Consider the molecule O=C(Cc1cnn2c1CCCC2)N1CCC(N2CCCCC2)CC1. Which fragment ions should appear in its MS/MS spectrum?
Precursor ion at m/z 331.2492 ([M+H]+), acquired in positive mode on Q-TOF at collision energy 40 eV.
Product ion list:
# WEAK, <5%
86.0971 107.0608 169.1709
# MEDIUM, 5-30%
84.0819 246.1605 331.2498
# STRONG, >30%
135.0926 163.0876
